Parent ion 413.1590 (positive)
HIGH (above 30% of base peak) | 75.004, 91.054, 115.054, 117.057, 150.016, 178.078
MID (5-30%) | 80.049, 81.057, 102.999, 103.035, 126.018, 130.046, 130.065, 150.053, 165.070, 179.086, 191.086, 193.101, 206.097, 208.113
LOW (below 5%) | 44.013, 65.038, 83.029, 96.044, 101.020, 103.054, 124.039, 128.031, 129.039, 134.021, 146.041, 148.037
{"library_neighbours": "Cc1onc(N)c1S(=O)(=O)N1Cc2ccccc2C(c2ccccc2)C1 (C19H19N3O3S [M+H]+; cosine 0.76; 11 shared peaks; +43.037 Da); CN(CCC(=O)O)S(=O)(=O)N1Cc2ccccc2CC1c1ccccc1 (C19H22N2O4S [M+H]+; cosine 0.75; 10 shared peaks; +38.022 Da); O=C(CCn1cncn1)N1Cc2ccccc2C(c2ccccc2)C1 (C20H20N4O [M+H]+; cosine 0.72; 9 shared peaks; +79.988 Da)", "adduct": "[M+H]+", "formula": "C22H19F3N4O", "smiles": "c1cccc(C2CN(C(=O)c3nnn(C4CC4)c3C(F)(F)F)Cc3ccccc32)c1", "instrument": "Orbitrap ID-X", "collision_energy": "NCE 60%"}
